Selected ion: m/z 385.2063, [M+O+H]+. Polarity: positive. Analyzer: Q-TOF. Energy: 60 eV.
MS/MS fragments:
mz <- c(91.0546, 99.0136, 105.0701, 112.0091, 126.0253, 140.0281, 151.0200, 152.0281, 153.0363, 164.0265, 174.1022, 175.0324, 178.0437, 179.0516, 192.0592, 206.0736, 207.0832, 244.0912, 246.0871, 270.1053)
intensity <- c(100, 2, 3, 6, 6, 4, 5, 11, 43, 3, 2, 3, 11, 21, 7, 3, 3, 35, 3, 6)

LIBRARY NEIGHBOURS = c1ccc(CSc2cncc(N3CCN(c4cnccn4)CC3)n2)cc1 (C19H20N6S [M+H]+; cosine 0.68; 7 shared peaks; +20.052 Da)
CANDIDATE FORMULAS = C17H31ClF2N2O2 (-0.3 ppm), C21H28N4S (+1.7 ppm), C23H26F2N2 (-6.2 ppm), C15H33N2O6P (-9.5 ppm); 48 CHNOPSFCl formulas within 10 ppm
FORMULA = C21H28N4S
RDBE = 10
SMILES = c1ccc(CSc2cncc(N3CCCC(N4CCCC4)CC3)n2)cc1
